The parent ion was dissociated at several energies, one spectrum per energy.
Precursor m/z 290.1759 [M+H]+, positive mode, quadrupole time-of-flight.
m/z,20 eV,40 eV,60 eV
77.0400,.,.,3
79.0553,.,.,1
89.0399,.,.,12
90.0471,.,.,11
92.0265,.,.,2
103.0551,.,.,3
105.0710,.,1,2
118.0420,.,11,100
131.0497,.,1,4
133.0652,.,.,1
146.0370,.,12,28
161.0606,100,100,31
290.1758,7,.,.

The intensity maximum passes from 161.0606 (C10H9O2+) at low energy to 118.0420 (C8H6O+) at high energy.
Question: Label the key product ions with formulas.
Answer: 161.0606 C10H9O2+, 146.0370 C9H6O2+, 118.0420 C8H6O+, 90.0471 C7H6+, 89.0399 C7H5+
Question: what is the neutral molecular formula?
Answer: C17H23NO3
Question: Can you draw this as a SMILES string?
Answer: COc1ccc2oc(CN3CCCC(CCO)C3)cc2c1
